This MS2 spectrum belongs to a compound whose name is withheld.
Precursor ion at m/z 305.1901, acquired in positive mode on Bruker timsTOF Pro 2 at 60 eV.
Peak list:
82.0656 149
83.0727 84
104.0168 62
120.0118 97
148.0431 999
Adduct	[M+H]+
Formula	C14H28N2O3S
Smiles	CC(C)CN(CC(C)C)C(=O)CN1CCS(=O)(=O)CC1
